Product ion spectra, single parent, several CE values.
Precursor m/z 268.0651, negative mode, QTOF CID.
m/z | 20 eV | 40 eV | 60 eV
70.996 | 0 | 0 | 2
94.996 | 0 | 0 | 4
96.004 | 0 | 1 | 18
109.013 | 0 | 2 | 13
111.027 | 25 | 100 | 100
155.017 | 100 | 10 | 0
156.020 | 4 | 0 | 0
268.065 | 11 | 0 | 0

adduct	[M-H]-
fragments	111.027 C6H7S-; 109.013 C6H5S-; 96.004 C5H4S-
formula	C12H15NO4S
smiles	Cc1cc(C(=O)N2CCOCC2C(=O)O)c(C)s1
